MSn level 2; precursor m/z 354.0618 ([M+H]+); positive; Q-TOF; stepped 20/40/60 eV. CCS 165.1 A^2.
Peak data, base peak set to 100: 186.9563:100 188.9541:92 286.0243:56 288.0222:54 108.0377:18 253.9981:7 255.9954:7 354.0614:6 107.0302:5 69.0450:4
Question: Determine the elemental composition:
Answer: C15H17BrFN3O
Question: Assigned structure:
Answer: Brc1cc(F)ccc1CN1CC(OC)CC1c1ncc[nH]1
Question: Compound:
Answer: 2-[(4R)-1-[(2-bromo-4-fluorophenyl)methyl]-4-methoxypyrrolidin-2-yl]-1H-imidazole
